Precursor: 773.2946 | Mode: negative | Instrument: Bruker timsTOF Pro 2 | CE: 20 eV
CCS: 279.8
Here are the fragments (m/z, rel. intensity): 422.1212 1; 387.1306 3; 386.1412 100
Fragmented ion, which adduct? [2M-H]-
Exact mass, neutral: 387.1507
Neutral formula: C19H19F2N5O2
Formula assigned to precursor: C38H37F4N10O4-
